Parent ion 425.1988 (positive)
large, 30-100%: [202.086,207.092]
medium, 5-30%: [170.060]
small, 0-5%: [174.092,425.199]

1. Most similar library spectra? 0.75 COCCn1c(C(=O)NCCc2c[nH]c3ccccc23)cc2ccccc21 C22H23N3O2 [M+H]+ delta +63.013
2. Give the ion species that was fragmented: [M+H]+
3. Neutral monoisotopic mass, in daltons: 424.1899
4. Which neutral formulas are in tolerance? C15H27ClF2N8O2 (+0.4 ppm), C20H34F2O3S2 (-0.5 ppm), C26H24N4O2 (+3.8 ppm), C21H22F2N8 (-4.8 ppm); 69 CHNOPSFCl formulas within 5 ppm
5. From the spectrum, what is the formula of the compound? C26H24N4O2
6. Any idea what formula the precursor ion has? C26H25N4O2+
7. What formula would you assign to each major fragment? 207.092 C14H11N2+, 202.086 C12H12NO2+, 174.092 C11H12NO+, 170.060 C11H8NO+
8. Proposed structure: COCCn1c(C(=O)NC(c2ccccc2)c2nc3ccccc3[nH]2)cc2ccccc21
9. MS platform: Orbitrap ID-X
10. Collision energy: NCE 30
